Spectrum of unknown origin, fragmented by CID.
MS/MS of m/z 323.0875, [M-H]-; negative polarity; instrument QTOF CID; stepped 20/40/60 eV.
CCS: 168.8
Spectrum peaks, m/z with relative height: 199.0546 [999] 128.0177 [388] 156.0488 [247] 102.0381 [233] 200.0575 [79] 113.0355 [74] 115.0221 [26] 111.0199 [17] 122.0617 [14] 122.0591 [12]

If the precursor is [M-H]-, then M = 323.0875 + 1.0073 = 324.0948 Da.
Formula: C15H17FN2O3S, +1.2 ppm, RDBE 8 (one of 73 candidates at 10 ppm).
Peak-by-peak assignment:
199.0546 C8H11N2O2S-, loss of C7H5FO
156.0488 C7H10NOS-, loss of C8H6FNO2
128.0177 C5H6NOS-, loss of C10H10FNO2
102.0381 C4H8NS-, loss of C11H8FNO3
Explained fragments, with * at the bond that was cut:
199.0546 *NC(=O)CCn1c(C)c(C)sc1=O
156.0488 *CCn1c(C)c(C)sc1=O
128.0177 *n1c(C)c(C)sc1=O
Best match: Cc1sc(=O)n(CCC(=O)NCc2ccc(O)c(F)c2)c1C [C15H17FN2O3S]
